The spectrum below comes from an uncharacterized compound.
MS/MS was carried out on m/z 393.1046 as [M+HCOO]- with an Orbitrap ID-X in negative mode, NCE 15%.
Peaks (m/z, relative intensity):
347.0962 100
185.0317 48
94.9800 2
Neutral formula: C14H11F3N8
What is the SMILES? FC(F)(F)c1nc2ccccc2n1CCNc1ccc2nnnn2n1
